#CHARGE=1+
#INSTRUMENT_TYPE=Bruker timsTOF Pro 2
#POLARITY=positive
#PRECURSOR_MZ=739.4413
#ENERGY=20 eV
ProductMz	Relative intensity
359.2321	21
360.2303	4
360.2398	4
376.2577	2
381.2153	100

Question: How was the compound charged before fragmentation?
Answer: [2M+Na]+
Question: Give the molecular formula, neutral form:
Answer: C21H30N2O3
